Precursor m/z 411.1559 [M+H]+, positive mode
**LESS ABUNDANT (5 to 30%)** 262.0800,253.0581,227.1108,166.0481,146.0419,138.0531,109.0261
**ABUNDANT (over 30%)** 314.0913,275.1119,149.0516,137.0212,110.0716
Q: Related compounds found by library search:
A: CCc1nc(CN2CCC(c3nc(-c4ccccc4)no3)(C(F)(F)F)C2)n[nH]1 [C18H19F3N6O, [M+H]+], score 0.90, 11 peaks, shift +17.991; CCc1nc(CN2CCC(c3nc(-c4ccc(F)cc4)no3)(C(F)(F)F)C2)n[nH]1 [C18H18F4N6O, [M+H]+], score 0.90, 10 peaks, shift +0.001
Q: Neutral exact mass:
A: 410.1478
Q: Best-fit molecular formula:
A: C18H18F4N6O
Q: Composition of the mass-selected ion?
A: C18H19F4N6O+
Q: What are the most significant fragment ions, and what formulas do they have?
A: 314.0913 C14H12F4N3O+, 227.1108 C10H13F2N4+, 110.0716 C5H8N3+
Q: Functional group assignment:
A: tertiary amine; benzene ring; pyrrolidine; trifluoromethyl; aryl fluoride
Q: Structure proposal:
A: CCc1nc(CN2CCC(c3nc(-c4cccc(F)c4)no3)(C(F)(F)F)C2)n[nH]1
Q: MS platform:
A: Bruker timsTOF Pro 2
Q: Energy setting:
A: 40 eV
Q: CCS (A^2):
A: 189.1
